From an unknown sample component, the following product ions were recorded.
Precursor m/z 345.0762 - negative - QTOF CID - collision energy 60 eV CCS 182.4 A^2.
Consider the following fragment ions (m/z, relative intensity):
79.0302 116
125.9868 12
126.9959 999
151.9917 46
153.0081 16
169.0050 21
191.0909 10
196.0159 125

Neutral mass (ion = [M-H]-): 345.0762 + 1.0073 = 346.0835 Da.
Mass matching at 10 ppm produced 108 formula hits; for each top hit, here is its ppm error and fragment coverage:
C9H14F4N6O2S -0.1 ppm, 100%
C16H15ClN4O3 +0.6 ppm, 99%
C15H15N4O4P +1.1 ppm, 100%
C14H14N6O3S -3.9 ppm, 100%
Candidates C16H15ClN4O3 and C15H15N4O4P explain the spectrum equally; C16H15ClN4O3 is correct (+0.6 ppm, RDBE 11).
Main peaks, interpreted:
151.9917 C7H3ClNO-, loss of C9H11N3O2
126.9959 C6H4ClO-, loss of C10H10N4O2
79.0302 C4H3N2-, loss of C12H11ClN2O3
Hence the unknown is Oc1ccc(Cl)cc1C(=O)N1CCN(C(=O)c2cnccn2)CC1, corresponding to C16H15ClN4O3.
